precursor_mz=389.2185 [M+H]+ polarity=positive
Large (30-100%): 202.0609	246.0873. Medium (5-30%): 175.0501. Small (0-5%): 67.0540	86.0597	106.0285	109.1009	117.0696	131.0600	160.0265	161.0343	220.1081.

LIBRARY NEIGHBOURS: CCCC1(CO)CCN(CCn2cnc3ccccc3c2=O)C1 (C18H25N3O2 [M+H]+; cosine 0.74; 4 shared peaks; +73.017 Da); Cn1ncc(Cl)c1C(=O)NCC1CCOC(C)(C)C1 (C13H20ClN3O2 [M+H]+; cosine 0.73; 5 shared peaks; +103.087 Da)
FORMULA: C20H28N4O4
FRAGMENTS: 246.0873 C12H12N3O3+; 202.0609 C10H8N3O2+; 175.0501 C9H7N2O2+; 67.0540 C5H7+
GROUPS: alcohol, urea, benzene ring, morpholine
SMILES: O=C(NCC1(O)CCCCCC1)Nc1ccc2nc(N3CCOCC3)oc2c1
NAME: 1-[(1-hydroxycycloheptyl)methyl]-3-[2-(morpholin-4-yl)-1,3-benzoxazol-6-yl]urea
INSTRUMENT: Orbitrap ID-X
COLLISION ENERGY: 60% (normalized)
